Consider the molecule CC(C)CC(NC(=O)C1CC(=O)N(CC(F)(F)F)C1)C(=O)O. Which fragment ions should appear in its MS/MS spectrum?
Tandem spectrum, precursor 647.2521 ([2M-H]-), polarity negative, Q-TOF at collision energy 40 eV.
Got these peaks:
323.1226; 100 [C13H18F3N2O4-] | 168.1027; 11 [C9H14NO2-] | 130.0869; 3 [C6H12NO2-] | 180.1025; 2 [C10H14NO2-]
